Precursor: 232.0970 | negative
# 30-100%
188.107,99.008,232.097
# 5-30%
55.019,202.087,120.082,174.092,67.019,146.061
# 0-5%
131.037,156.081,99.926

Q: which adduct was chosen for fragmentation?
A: [M-H]-
Q: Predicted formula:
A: C13H15NO3
Q: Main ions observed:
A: 188.107 C12H14NO-, 99.008 C4H3O3-, 55.019 C3H3O-
Q: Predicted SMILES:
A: CCc1ccccc1N1CC(C(=O)O)CC1=O
Q: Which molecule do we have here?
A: 1-(2-ethylphenyl)-5-oxopyrrolidine-3-carboxylic acid
Q: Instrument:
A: Orbitrap ID-X, MSn scans merged into one pseudo-MS2
Q: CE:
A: merged NCE 20/30/40/60
